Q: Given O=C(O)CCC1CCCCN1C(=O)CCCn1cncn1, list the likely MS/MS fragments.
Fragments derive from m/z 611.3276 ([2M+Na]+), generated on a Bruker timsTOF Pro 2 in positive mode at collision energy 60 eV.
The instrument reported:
| Mass | RA (%) | Ion |
| ----- | ----- | ----- |
| 147.0659 | 30 | C7H7N4+ |
| 180.1005 | 4 | C8H15NNaO2+ |
| 207.0304 | 2 |  |
| 221.0829 | 4 |  |
| 317.1590 | 100 | C14H22N4NaO3+ |
CCS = 230.7
